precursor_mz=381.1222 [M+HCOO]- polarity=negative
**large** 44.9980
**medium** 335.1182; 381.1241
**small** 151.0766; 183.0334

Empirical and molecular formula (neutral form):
C17H21ClN2O3
What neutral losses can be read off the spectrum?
CH2O2 (formic acid from the adduct) to 335.1182
Present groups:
alcohol, urea, benzene ring, furan, aryl chloride
What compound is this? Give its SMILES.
Cc1cc(C(O)CCNC(=O)NCc2ccc(Cl)cc2)c(C)o1
MS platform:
Orbitrap ID-X
Collision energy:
NCE 15%
